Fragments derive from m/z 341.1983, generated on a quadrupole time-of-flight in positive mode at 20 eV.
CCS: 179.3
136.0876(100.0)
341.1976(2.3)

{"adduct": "[M+H]+", "formula": "C19H24N4O2", "fragments": "136.0876 C7H10N3+", "smiles": "CN(C)c1ncc(CN2CCCC2c2cccc3c2OCCO3)cn1"}
